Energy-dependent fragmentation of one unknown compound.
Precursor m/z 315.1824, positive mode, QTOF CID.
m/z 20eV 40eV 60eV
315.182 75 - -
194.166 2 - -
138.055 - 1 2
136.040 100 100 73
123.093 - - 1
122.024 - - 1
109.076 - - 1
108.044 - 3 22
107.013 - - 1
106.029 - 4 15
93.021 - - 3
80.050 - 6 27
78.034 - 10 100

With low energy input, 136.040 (C7H6NO2+) is the prominent product ion; with high energy input, 78.034 (C5H4N+) is.
{"adduct": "[M+H]+", "formula": "C17H22N4O2", "smiles": "CCn1cc(C2CCN(C(=O)c3cccnc3OC)CC2)cn1"}
